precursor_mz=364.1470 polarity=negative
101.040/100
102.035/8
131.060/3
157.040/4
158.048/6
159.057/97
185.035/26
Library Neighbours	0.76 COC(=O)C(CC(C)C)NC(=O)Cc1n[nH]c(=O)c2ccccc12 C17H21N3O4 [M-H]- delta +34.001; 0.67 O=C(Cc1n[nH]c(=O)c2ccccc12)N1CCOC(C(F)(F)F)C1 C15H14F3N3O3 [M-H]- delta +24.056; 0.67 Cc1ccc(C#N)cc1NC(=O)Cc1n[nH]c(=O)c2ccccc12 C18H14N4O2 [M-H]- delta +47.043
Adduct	[M-H]-
Formula	C21H20FN3O2
Fragments	185.035 C10H5N2O2-; 159.057 C9H7N2O-; 101.040 C8H5-
Rdbe	13
Groups	amide, benzene ring, pyrrolidine, aryl fluoride
Smiles	c12ccccc1c(CC(=O)N1CCCC1Cc1cccc(F)c1)n[nH]c2=O
Name	4-(2-{2-[(3-fluorophenyl)methyl]pyrrolidin-1-yl}-2-oxoethyl)-1,2-dihydrophthalazin-1-one
Instrument	Bruker timsTOF Pro 2
Collision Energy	60 eV
Ccs	185.7
